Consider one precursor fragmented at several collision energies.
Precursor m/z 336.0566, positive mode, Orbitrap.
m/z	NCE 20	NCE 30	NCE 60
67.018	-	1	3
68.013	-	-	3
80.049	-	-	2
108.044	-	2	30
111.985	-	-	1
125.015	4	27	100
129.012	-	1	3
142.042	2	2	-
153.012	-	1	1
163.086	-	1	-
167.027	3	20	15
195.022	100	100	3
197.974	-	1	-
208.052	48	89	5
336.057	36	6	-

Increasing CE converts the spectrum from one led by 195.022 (C8H7N2O2S+) to one led by 125.015 (C7H6Cl+).
{"adduct": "[M+H]+", "fragments": "208.052 C11H11ClNO+; 195.022 C8H7N2O2S+; 167.027 C7H7N2OS+; 125.015 C7H6Cl+", "formula": "C15H14ClN3O2S", "smiles": "O=C(CC1CSc2nccc(=O)n21)NCc1ccccc1Cl"}
